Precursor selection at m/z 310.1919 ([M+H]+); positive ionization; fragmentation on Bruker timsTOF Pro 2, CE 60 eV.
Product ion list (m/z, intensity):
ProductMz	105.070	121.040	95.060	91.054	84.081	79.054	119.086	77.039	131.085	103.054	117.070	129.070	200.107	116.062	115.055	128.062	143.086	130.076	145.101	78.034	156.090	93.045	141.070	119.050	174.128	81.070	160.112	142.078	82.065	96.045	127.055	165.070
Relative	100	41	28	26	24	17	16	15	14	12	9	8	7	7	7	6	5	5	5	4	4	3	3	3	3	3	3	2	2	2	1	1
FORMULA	C19H23N3O
GROUPS	urea; benzene ring; pyridine; piperidine
SMILES	Cc1ccc(C2C(C)CCCN2C(=O)Nc2ccncc2)cc1
